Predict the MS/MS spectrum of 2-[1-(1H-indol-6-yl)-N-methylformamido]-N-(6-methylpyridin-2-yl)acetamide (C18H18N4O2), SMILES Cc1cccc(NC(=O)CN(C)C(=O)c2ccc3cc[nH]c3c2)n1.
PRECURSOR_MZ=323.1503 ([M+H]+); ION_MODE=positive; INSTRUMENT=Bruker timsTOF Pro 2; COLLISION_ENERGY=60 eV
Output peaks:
116.0502|1.000 [C8H6N+] 144.0452|0.391 [C9H6NO+] 89.0395|0.132
